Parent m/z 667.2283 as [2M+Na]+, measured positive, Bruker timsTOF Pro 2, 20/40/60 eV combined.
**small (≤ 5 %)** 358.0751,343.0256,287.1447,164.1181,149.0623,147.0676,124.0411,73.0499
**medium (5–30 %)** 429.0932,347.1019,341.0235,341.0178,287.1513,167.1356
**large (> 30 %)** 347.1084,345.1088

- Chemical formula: C15H19ClN4O2
- Putative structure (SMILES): Cc1noc(Cl)c1CC(=O)N1CCCC(c2ccn(C)n2)C1
